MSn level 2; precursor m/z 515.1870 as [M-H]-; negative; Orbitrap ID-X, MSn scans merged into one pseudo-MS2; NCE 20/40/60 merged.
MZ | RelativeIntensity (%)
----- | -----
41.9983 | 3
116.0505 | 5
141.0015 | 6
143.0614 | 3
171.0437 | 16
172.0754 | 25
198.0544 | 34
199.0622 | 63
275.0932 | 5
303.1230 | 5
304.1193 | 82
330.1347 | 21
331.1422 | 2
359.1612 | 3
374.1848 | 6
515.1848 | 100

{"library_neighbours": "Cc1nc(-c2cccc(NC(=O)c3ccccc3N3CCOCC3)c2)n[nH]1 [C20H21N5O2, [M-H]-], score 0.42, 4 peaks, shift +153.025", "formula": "C27H28N6O3S", "precursor_ion": "C27H27N6O3S-", "fragments": "330.1347 C19H16N5O-; 304.1193 C17H14N5O-; 198.0544 C10H6N4O-", "rdbe": "17", "name": "bpr1j-097", "smiles": "N(C(=O)c1ccc(N2CCN(C)CC2)cc1)c1cc(-c2cccc(NS(=O)(=O)c3ccccc3)c2)[nH]n1"}
